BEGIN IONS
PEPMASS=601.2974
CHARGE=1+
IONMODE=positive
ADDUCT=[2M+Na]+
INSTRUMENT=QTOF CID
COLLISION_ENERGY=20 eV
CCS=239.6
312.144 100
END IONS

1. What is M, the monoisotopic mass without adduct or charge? 289.1539
2. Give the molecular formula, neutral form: C14H19N5O2
3. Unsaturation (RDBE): 8
